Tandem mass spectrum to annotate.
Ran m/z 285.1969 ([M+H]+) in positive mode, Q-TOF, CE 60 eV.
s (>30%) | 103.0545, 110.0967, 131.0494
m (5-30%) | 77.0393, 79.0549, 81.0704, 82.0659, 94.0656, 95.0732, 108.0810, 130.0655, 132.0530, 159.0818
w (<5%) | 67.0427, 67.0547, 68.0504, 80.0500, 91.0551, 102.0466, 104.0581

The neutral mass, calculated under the [M+H]+ assumption, is 285.1969 - 1.0073 = 284.1896 Da.
How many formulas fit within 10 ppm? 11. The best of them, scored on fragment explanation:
C15H25FN2O2 -1.3 ppm, 28%
C18H24N2O +2.7 ppm, 78%
C16H29O2P -3.1 ppm, 5%
C11H21FN8 +8.1 ppm, 44%
C15H28N2OS -9.2 ppm, 25%
Formula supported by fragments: C18H24N2O, +2.7 ppm, RDBE 8.
Observed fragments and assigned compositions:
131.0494 C9H7O+, loss of C9H18N2
110.0967 C7H12N+, loss of C11H13NO
108.0810 C7H10N+, loss of C11H15NO
103.0545 C8H7+, loss of C10H18N2O
94.0656 C6H8N+, loss of C12H17NO
82.0659 C5H8N+, loss of C13H17NO
81.0704 C6H9+, loss of C12H16N2O
79.0549 C6H7+, loss of C12H18N2O
77.0393 C6H5+, loss of C12H20N2O; phenyl
Hit: N-{1-azabicyclo[3.2.1]octan-5-yl}-4-cyclobutylbenzamide, C18H24N2O, O=C(NC12CCCN(CC1)C2)c1ccc(C2CCC2)cc1
